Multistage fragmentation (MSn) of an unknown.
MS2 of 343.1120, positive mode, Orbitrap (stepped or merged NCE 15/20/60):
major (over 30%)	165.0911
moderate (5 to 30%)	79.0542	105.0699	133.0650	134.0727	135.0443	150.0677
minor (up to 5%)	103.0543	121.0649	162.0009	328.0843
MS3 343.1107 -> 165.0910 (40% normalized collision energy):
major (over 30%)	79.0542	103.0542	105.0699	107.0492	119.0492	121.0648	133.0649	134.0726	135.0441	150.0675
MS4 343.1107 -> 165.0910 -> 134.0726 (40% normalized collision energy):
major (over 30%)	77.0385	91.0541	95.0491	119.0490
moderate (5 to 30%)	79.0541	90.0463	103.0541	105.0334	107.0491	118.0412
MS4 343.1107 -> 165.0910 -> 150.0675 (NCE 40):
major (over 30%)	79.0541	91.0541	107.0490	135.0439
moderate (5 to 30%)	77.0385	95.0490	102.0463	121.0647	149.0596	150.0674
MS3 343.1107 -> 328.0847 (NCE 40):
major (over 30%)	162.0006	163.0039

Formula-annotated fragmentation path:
C18H19N2O3S+ -(C8H6N2OS)-> C10H13O2+ -(CH3O)-> C9H10O+
C18H19N2O3S+ -(C8H6N2OS)-> C10H13O2+ -(CH3)-> C9H10O2+
Question: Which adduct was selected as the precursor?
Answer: [M+H]+
Question: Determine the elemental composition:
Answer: C18H18N2O3S
Question: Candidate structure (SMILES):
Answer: COc1ccc(C(C)NC(=O)c2ccc3ncsc3c2)cc1OC
Question: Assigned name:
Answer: N-[1-(3,4-dimethoxyphenyl)ethyl]-1,3-benzothiazole-6-carboxamide
